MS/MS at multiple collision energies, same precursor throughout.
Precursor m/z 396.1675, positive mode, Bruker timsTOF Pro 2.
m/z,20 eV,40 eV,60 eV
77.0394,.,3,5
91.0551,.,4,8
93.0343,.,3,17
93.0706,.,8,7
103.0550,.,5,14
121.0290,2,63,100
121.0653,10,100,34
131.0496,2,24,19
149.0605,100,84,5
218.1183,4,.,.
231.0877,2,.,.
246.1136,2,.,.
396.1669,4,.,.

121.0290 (C7H5O2+) becomes the base peak at high energy, while 149.0605 (C9H9O2+) holds that role at low energy.
adduct	[M+H]+
fragments	149.0605 C9H9O2+; 131.0496 C9H7O+; 121.0653 C8H9O+; 121.0290 C7H5O2+; 103.0550 C8H7+; 93.0343 C6H5O+
formula	C20H21N5O4
smiles	CCOc1ccccc1C(=O)N1CCCC1c1nc(-c2cc(C(N)=O)c[nH]2)no1
